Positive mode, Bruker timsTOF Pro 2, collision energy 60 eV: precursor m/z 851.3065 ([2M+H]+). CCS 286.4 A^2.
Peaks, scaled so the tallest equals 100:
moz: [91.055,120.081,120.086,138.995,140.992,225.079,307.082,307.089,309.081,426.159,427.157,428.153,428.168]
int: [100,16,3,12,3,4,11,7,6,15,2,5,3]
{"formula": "C23H24ClN3O3", "name": "1-benzyl-4-[4-(2-chlorobenzoyl)piperazine-1-carbonyl]pyrrolidin-2-one", "smiles": "C1CN(C(=O)c2ccccc2Cl)CCN1C(=O)C1CC(=O)N(Cc2ccccc2)C1"}
